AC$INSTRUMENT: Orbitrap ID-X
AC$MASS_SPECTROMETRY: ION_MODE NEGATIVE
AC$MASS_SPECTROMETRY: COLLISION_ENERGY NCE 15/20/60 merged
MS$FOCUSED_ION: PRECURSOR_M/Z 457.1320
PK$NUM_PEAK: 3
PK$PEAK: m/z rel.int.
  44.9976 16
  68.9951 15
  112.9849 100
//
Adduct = [M+Cl]-
Formula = C19H26N4O5S
Smiles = CCN1CCCC1CNC(=O)c1nc(CCS(=O)(=O)c2ccc(OC)cc2)no1
Name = N-[(1-ETHYLPYRROLIDIN-2-YL)METHYL]-3-[2-(4-METHOXYBENZENESULFONYL)ETHYL]-1,2,4-OXADIAZOLE-5-CARBOXAMIDE
